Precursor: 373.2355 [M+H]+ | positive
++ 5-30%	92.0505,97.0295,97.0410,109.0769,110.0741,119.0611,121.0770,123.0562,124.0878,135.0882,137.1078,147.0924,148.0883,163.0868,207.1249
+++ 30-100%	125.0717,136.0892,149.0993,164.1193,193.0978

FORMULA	C19H28N6O2
GROUPS	amide, piperidine, imidazole
NAME	4-(5-ethyl-1H-1,2,4-triazol-3-yl)-1-[(2R,3R)-2-(1-ethyl-1H-imidazol-2-yl)oxolane-3-carbonyl]piperidine
SMILES	C1(C(=O)N2CCC(c3n[nH]c(CC)n3)CC2)CCOC1c1nccn1CC
INSTRUMENT	Bruker timsTOF Pro 2
COLLISION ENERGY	60 eV
CCS	194.3
